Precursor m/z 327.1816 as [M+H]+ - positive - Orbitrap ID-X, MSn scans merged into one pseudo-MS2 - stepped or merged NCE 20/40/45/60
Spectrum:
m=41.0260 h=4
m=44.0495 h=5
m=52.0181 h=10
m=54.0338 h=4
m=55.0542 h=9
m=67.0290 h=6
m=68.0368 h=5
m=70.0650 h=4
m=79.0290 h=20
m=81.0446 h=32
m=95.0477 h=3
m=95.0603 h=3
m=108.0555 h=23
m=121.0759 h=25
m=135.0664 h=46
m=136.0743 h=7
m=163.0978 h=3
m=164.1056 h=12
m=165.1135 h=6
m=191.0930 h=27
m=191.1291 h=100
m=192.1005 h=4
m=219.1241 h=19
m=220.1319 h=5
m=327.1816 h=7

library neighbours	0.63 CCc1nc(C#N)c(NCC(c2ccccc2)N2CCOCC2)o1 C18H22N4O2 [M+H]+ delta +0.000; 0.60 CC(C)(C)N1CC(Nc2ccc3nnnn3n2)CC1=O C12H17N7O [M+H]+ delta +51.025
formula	C18H22N4O2
fragments	191.1291 C10H15N4+; 191.0930 C9H11N4O+; 135.0664 C6H7N4+; 108.0555 C5H6N3+; 81.0446 C4H5N2+
rdbe	10
smiles	Cc1cccc(OC(C)C(=O)Nc2cc(N3CCCC3)ncn2)c1
